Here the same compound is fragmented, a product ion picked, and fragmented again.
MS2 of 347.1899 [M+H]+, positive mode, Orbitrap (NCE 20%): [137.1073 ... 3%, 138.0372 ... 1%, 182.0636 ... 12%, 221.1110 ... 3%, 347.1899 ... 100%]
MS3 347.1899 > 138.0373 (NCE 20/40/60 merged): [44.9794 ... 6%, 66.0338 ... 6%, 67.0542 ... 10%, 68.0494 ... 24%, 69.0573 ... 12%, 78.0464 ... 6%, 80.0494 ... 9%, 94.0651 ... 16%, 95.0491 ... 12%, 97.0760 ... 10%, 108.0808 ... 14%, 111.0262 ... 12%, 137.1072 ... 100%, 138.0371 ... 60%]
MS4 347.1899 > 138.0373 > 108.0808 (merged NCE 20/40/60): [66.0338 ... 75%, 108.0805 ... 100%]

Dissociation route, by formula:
C18H27N4OS+ -(C11H19N3O)-> C7H8NS+
What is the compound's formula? C18H26N4OS. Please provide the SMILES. Cc1nc(C(C)(C)C)sc1C(=O)N(C)Cc1cnc(C(C)C)nc1.
